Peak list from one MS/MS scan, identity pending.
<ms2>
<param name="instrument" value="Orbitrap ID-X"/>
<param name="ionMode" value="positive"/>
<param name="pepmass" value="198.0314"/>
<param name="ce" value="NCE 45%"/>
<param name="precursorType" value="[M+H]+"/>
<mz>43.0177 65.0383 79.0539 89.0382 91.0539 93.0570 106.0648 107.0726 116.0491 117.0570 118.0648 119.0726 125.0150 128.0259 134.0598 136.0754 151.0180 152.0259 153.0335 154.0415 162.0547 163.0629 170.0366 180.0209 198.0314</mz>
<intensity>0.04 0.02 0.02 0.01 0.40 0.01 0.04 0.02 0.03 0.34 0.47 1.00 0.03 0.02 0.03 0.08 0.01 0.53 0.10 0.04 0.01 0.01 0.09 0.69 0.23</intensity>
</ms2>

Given [M+H]+, one obtains M = 198.0314 - 1.0073 = 197.0241 Da.
Accurate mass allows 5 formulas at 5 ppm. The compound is C9H8ClNO2 (-1.2 ppm, 6 rings plus double bonds).
Reading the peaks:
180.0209 C9H7ClNO+, loss of water (H2O)
153.0335 C8H8ClN+, loss of CHO2
152.0259 C8H7ClN+, loss of formic acid (or H2O + CO) (CH2O2)
119.0726 C8H9N+, loss of CClO2
118.0648 C8H8N+, loss of CHClO2
117.0570 C8H7N+, loss of CH2ClO2
91.0539 C7H7+, loss of C2H2ClNO2; benzyl/tropylium
Compound: O=C(O)c1cc2c(cc1Cl)NCC2; Formula: C9H8ClNO2
